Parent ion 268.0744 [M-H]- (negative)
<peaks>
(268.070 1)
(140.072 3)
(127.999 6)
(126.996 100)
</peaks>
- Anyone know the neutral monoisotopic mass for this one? 269.0819
- Formula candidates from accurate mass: C13H16ClNO3 (-0.7 ppm), C8H17Cl2N5O (+2.5 ppm), C11H15N3O3S (-6.5 ppm), C9H9F2N7O (-7.4 ppm); 26 CHNOPSFCl formulas within 10 ppm
- What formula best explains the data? C13H16ClNO3
- Determine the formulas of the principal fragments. 126.996 C6H4ClO-
- Write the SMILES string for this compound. O=C(O)C1CCCN1CCOc1ccc(Cl)cc1
- Instrument: Bruker timsTOF Pro 2
- CE: 20 eV
- CCS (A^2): 242.2
